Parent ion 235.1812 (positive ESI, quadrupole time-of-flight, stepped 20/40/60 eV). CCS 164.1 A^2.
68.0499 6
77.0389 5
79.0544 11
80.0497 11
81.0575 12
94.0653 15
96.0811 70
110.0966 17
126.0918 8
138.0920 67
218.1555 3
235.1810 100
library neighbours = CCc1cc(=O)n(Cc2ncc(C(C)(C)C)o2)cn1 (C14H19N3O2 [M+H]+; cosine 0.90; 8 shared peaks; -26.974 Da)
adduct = [M+H-2H2O]+
formula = C14H26N2O3
smiles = CCCN(CC(=O)O)C(=O)C(C)N1CCCCCC1
name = 2-[2-(azepan-1-yl)-N-propylpropanamido]acetic acid
